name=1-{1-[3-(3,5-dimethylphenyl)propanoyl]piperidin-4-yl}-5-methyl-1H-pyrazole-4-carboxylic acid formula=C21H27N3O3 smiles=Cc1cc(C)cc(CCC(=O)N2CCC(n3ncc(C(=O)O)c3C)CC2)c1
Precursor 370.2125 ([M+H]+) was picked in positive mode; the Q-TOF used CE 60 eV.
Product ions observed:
119.087=1000 "C9H11+" / 133.102=428 "C10H13+" / 91.055=215 "C7H7+" / 84.081=180 "C5H10N+" / 105.071=143 "C8H9+" / 131.087=108 "C10H11+" / 117.070=81 "C9H9+" / 115.055=58 "C9H7+" / 118.077=56 "C9H10+" / 104.062=39 "C8H8+" / 109.040=37 "C5H5N2O+" / 93.071=30 "C7H9+" / 79.055=25 / 103.055=22 "C8H7+" / 77.039=21 "C6H5+"
Ion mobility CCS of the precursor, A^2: 193.9
